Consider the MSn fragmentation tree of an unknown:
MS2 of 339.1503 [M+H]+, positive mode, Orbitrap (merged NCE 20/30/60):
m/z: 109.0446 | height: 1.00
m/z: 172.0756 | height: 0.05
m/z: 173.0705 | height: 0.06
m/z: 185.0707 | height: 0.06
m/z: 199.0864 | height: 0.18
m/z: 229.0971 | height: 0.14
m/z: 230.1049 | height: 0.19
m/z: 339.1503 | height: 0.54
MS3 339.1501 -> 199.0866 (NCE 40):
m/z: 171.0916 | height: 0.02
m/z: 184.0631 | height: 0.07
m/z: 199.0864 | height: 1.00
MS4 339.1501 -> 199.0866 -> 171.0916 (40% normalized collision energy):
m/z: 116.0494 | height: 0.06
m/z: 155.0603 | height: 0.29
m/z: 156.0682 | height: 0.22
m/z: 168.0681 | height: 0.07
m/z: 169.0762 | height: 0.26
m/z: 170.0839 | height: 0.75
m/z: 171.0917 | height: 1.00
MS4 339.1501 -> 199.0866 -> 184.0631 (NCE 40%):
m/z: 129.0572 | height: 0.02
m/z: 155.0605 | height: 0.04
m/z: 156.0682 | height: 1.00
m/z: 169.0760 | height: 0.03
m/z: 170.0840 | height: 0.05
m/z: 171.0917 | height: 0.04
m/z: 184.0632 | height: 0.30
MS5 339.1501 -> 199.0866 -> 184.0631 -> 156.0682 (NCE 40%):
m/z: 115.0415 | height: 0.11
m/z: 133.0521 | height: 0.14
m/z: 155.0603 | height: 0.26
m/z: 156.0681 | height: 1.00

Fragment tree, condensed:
C20H20FN2O2+ -(C8H9FO)-> C12H11N2O+ -(CO)-> C11H11N2+
C20H20FN2O2+ -(C8H9FO)-> C12H11N2O+ -(CH3)-> C11H8N2O+ -(CO)-> C10H8N2+
Formula	C20H19FN2O2
Smiles	Fc1ccc(COc2cccc3ccc(N4CCOCC4)nc23)cc1
